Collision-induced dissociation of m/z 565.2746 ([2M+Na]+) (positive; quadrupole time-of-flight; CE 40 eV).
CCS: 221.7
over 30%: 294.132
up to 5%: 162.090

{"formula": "C13H21NO5", "precursor_ion": "C26H42N2NaO10+", "groups": "carboxylic acid, amide", "smiles": "O=C(O)CC1(NC(=O)C2COCCO2)CCCCC1"}
